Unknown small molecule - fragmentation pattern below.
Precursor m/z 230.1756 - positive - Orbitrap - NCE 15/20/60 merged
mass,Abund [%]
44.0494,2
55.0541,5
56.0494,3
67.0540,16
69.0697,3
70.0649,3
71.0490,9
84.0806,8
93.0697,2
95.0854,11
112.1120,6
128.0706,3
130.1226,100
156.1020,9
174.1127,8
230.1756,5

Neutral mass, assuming [M+H]+: 230.1756 - 1.0073 = 229.1683 Da.
Single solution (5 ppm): C12H23NO3, +2.3 ppm, RDBE 2.
Main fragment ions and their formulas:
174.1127 C8H16NO3+, loss of C4H8
156.1020 C8H14NO2+, loss of C4H10O
130.1226 C7H16NO+, loss of C5H8O2
95.0854 C7H11+, loss of C5H13NO3
84.0806 C5H10N+, loss of C7H14O3; tetrahydropyridinium (piperidine type)
71.0490 C4H7O+, loss of C8H17NO2
67.0540 C5H7+, loss of C7H17NO3
Structural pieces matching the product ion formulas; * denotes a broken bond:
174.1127 *OC(=O)N1CCCCC1CCO
156.1020 *C(=O)N1CCCCC1CCO
130.1226 *N1CCCCC1CCO
84.0806 *C1CCCCN1*
What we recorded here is Icaridin, with formula C12H23NO3 and SMILES CCC(C)OC(=O)N1CCCCC1CCO.
